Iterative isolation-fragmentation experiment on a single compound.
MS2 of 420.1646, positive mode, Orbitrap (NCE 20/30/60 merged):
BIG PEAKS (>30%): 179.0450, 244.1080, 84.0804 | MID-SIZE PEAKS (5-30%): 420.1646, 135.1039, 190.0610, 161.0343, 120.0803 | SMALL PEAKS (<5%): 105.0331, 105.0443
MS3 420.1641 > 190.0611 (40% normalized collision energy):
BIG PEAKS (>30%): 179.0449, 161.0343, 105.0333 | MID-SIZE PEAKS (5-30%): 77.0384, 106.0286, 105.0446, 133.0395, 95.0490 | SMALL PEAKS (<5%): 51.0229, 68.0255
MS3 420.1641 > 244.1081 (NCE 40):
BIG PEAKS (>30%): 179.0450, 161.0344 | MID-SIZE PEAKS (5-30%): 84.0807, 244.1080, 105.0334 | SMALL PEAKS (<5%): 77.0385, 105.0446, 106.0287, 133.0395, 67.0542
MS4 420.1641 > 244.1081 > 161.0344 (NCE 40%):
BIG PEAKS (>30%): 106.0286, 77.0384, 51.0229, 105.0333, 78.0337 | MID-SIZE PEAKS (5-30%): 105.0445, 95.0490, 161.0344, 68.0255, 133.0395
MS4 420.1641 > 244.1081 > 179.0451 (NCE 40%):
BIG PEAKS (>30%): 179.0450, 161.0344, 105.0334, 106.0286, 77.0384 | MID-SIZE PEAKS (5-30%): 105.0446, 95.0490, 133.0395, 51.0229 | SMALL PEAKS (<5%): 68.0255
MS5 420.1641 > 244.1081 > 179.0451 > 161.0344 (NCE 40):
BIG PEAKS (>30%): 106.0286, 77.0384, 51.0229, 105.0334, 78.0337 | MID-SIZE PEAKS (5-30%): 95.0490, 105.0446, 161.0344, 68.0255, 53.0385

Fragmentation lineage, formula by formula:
C20H21F3N5O2+ -(C11H13F3N2)-> C9H8N3O2+
C20H21F3N5O2+ -(C7H7F3N2)-> C13H14N3O2+ -(C5H9N)-> C8H5N2O2+
By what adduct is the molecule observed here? [M+H]+
Molecular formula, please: C20H20F3N5O2
Give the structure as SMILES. CN(c1ncccc1C(F)(F)F)C1CCCN(C(=O)c2cc(-c3ccco3)[nH]n2)C1
